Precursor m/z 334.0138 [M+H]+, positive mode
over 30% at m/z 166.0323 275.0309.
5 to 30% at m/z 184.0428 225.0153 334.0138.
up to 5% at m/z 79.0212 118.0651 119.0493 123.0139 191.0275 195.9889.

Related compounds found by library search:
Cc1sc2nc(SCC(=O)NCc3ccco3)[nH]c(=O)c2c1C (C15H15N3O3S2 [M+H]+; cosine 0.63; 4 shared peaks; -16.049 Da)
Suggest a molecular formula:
C14H11N3OS3
Annotated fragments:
225.0153 C9H9N2OS2+
Q: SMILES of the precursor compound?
Cc1sc2nc3n(c(=O)c2c1C)N=C(c1cccs1)CS3
Instrument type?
Orbitrap ID-X
Energy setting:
NCE 30%
